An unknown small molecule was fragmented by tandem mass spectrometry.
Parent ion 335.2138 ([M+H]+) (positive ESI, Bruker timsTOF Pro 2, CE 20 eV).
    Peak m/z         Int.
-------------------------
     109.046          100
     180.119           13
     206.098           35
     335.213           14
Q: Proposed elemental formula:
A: C19H27FN2O2
Q: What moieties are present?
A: urea; benzene ring; aryl fluoride
Q: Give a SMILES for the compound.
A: CC(NC(=O)N(Cc1ccccc1F)C1CCC1)C1CCOCC1
